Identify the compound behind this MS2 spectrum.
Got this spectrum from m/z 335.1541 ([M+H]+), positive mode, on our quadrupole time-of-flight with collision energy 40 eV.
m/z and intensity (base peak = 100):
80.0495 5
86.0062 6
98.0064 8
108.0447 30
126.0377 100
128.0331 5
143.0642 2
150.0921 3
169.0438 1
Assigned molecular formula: C16H22N4O2S
Translate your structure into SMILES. CCCOc1ncccc1CNC(=O)NC(CC)c1nccs1
